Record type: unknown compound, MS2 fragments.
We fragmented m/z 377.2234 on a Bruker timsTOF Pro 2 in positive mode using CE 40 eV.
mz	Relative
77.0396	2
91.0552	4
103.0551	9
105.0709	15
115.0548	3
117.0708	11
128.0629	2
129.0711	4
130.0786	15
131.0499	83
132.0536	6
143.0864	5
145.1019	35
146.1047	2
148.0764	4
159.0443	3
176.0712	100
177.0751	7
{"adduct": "[M+H]+", "formula": "C24H28N2O2", "groups": "amide; benzene ring", "smiles": "Cc1ccccc1C1CC(N(C(=O)c2ccc(CCC(N)=O)cc2)C2CC2)C1"}
